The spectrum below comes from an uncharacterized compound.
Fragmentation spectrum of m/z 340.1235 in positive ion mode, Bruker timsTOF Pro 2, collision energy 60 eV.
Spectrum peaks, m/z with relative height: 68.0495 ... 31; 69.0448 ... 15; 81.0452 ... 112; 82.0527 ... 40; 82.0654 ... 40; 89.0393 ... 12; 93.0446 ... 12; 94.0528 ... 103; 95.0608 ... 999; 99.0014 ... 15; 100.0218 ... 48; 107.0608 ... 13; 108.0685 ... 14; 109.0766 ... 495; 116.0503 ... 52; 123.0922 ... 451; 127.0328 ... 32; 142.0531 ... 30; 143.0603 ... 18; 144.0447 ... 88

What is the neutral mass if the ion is [M+H]+? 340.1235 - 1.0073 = 339.1162 Da.
formula_candidates=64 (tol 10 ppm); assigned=C17H17N5OS; error=+2.5 ppm; rdbe=12
Can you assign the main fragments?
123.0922 C7H11N2+, loss of C10H7N3OS
116.0503 C8H6N+, loss of C9H12N4OS
109.0766 C6H9N2+, loss of C11H9N3OS
95.0608 C5H7N2+, loss of C12H11N3OS
94.0528 C5H6N2+, loss of C12H12N3OS
82.0527 C4H6N2+, loss of C13H12N3OS
81.0452 C4H5N2+, loss of C13H13N3OS
Fragment-to-structure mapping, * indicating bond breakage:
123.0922 *CCc1ccnn1CC
116.0503 *c1c[nH]c2ccccc12
109.0766 *Cc1ccnn1CC
95.0608 *c1ccnn1CC
Answer: C17H17N5OS, CCn1nccc1CCSc1nnc(-c2c[nH]c3ccccc23)o1
